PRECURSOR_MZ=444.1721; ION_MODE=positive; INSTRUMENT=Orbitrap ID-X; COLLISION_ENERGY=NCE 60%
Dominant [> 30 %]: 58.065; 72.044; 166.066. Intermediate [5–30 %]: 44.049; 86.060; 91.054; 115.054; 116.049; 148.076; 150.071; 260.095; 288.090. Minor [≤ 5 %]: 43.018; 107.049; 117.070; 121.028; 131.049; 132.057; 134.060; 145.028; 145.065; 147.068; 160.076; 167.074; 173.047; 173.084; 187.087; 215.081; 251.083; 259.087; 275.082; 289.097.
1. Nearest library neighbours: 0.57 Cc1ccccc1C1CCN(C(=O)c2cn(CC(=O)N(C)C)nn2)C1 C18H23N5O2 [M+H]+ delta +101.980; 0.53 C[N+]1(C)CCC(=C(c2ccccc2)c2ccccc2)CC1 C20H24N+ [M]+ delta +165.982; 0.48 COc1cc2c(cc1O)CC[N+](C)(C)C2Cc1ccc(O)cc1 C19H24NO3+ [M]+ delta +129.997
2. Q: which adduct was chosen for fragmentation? [M+H]+
3. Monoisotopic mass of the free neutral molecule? 443.1657
4. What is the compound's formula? C23H23F2N3O4
5. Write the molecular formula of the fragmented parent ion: C23H24F2N3O4+
6. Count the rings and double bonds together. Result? 13
7. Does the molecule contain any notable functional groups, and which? amide, methoxy, benzene ring
8. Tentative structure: COc1cccc(C2(c3noc(C(F)(F)c4ccccc4OCC(=O)N(C)C)n3)CC2)c1
